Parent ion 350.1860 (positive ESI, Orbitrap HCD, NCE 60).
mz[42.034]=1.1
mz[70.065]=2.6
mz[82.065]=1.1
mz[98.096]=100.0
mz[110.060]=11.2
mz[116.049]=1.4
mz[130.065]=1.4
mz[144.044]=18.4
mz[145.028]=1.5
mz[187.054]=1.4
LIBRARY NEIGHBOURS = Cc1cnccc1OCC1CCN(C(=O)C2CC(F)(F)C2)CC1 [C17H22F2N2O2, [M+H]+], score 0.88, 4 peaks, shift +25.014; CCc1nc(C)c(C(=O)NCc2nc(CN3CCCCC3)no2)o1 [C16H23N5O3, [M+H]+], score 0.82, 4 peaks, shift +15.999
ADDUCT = [M+H]+
NEUTRAL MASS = 349.1790
FORMULA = C21H23N3O2
FRAGMENTS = 144.044 C9H6NO+; 110.060 C6H8NO+; 98.096 C6H12N+
SMILES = Cc1cc(OCC2CCN(C(=O)c3cc4ccccc4[nH]3)CC2)ccn1
